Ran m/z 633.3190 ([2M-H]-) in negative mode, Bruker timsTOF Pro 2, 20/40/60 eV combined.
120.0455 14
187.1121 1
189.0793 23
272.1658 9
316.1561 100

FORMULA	C18H23NO4
FRAGMENTS	316.1561 C18H22NO4-; 272.1658 C17H22NO2-; 120.0455 C7H6NO-
SMILES	O=C(O)C1(C(=O)NCc2ccc(OC3CCCCC3)cc2)CC1
NAME	1-({[4-(cyclohexyloxy)phenyl]methyl}carbamoyl)cyclopropane-1-carboxylic acid
